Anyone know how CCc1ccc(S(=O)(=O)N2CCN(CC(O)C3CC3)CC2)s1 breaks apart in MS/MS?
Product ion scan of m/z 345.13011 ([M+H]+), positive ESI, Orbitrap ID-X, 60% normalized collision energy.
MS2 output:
- INTENSE, > 30 %: 44.04927, 58.06479, 67.05383, 82.06470, 94.06471, 95.07252, 96.08034, 97.07559, 99.09124, 107.07249, 108.08036, 110.09602
